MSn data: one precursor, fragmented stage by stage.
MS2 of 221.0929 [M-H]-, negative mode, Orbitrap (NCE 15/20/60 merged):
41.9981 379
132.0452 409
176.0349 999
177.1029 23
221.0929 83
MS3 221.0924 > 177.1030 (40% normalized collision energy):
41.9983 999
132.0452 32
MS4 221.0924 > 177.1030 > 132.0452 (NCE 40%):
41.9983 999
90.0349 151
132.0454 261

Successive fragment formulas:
C11H13N2O3- -(CO2)-> C10H13N2O- -(C2H7N)-> C8H6NO-
1. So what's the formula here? C11H14N2O3
2. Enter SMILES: Cc1ccc(NC(=O)N(C)C)c(C(=O)O)c1
